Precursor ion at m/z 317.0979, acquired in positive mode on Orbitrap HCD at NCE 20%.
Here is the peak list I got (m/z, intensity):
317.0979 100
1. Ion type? [M+H]+
2. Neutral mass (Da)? 316.0906
3. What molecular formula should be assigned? C14H13FN6S
4. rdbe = 11
